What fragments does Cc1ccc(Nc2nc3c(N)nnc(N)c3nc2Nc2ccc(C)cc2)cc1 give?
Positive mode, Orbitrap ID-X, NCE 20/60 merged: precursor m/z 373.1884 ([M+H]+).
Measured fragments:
strong (>30%): 373.1882 [C20H21N8+]
medium (5-30%): 133.0757 256.1303 357.1574 [C19H17N8+]
weak (<5%): 118.0646 212.0931 214.1085 239.1038 240.0991 241.1070 266.1144 [C13H12N7+] 281.1259 [C13H13N8+]
